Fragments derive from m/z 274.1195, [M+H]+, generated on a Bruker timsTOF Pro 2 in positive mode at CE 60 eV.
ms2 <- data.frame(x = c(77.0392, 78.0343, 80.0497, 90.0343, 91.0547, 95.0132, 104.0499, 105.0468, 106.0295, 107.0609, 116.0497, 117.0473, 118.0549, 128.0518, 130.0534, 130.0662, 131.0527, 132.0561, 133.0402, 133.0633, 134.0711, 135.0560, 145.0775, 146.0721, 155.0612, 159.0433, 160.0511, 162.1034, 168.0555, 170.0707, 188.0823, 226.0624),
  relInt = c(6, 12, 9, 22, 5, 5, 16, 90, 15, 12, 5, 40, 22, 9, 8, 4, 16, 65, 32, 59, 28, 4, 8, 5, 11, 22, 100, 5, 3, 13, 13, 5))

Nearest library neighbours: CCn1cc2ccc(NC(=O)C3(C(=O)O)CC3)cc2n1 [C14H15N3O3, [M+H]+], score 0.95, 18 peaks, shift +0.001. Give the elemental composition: C14H15N3O3. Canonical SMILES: CCn1ncc2ccc(NC(=O)C3(C(=O)O)CC3)cc21. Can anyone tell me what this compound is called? 1-[(1-ethyl-1H-indazol-6-yl)carbamoyl]cyclopropane-1-carboxylic acid.
